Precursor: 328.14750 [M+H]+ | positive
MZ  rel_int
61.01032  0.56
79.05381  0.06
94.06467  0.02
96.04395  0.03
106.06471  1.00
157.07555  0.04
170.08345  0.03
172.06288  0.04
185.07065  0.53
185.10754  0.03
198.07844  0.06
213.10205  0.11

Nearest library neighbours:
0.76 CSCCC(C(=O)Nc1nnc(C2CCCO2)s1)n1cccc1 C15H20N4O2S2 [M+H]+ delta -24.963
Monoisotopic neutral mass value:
327.1405
Candidate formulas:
C17H23ClFNO2 (+0.3 ppm), C18H21N3OS (-0.9 ppm), C10H23ClFN7S (-1.8 ppm), C13H24F2NO4P (-2.7 ppm), C10H20ClF2N7O (+5.0 ppm); 18 CHNOPSFCl formulas within 5 ppm
So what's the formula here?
C18H21N3OS
Assign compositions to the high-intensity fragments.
185.07065 C11H9N2O+, 106.06471 C7H8N+, 61.01032 C2H5S+
Structural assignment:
c1c(NC(=O)C(CCSC)n2cccc2)ccc2c1ccn2C
MS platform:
Orbitrap ID-X
CE:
NCE 60
